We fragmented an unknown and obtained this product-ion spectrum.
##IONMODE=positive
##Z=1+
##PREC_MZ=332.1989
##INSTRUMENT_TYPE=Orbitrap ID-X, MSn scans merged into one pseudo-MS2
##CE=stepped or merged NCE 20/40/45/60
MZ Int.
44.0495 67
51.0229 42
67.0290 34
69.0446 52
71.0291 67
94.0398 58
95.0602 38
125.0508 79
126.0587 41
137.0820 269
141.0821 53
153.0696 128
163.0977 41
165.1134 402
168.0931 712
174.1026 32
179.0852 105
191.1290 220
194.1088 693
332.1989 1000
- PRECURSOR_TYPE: [M+H]+
- MONOISOTOPIC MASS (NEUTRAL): 331.1921
- Which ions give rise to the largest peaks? 194.1088 C10H13FN3+; 168.0931 C8H11FN3+; 165.1134 C8H13N4+
- What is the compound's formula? C16H22FN7
- Determine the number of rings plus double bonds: 9
- Which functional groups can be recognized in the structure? piperazine, pyrimidine, aryl fluoride
- Report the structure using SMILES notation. CCNc1nccc(N2CCN(c3ncnc(CC)c3F)CC2)n1
